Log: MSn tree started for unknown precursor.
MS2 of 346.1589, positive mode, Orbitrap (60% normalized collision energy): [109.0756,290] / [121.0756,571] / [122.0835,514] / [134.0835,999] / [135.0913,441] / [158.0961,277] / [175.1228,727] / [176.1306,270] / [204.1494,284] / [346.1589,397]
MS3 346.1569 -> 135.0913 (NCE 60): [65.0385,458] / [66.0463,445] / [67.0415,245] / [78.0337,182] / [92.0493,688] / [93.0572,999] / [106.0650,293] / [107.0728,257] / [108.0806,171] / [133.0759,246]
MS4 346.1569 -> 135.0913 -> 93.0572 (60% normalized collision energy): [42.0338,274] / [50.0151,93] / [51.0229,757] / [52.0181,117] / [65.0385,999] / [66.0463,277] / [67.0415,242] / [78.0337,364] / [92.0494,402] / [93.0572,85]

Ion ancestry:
C18H24N3O2S+ -(C10H13NO2S)-> C8H11N2+ -(C2H4N)-> C6H7N+
adduct: [M+H]+
formula: C18H23N3O2S
smiles: O=S(=O)(NCC1CCN(c2ccnc(C)c2)CC1)c1ccccc1
